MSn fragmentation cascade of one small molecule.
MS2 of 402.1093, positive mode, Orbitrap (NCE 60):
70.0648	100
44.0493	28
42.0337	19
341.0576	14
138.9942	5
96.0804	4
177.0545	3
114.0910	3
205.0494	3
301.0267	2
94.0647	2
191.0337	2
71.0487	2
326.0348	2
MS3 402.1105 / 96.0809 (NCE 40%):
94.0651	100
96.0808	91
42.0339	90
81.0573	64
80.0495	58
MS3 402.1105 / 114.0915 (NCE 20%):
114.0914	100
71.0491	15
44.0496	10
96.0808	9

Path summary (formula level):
C21H21ClNO5+, minus C15H11ClO5 gives C6H10N+
C21H21ClNO5+, minus C15H9ClO4 gives C6H12NO+
- Precursor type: [M+H]+
- Write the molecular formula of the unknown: C21H20ClNO5
- What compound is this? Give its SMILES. CN1CCC(c2c(O)cc(O)c3c(=O)cc(-c4ccccc4Cl)oc23)C(O)C1
- Putative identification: Flavopiridol
